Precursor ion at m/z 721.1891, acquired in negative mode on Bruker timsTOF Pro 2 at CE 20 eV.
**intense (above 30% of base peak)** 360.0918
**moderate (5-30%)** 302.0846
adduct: [2M-H]-
formula: C18H19NO5S
groups: carboxylic acid, amide, benzene ring, thiophene
smiles: CC1(CNC(=O)c2ccc(OCC(=O)O)cc2)OCCc2sccc21
